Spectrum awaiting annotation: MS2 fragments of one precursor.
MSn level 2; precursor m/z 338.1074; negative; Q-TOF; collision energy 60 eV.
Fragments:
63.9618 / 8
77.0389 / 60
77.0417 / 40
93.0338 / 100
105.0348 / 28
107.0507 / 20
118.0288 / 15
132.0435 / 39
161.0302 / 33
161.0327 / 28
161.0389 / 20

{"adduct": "[M-H]-", "formula": "C16H21NO5S", "smiles": "c1cccc(OC)c1S(=O)(=O)N1C(C(=O)O)CC2CCCCC21"}
